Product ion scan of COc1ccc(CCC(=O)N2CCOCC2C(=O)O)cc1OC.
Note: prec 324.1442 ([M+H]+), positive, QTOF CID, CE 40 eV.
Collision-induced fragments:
Major (30-100%): [151.0759]
Moderate (5-30%): [86.0600 / 132.0657]
Minor (0-5%): [107.0492 / 108.0564 / 193.0856]
CCS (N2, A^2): 175.9
